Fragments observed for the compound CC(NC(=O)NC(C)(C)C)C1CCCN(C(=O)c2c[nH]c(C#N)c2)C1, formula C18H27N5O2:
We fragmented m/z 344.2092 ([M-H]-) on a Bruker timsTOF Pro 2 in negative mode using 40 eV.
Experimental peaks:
MINOR (up to 5%):
344.2091 [C18H26N5O2-],200.0824 [C11H10N3O-],160.0521 [C8H6N3O-],118.0177
MODERATE (5 to 30%):
228.1147 [C13H14N3O-]
MAJOR (over 30%):
271.1209 [C14H15N4O2-],245.1409 [C13H17N4O-]
CCS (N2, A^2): 182.6
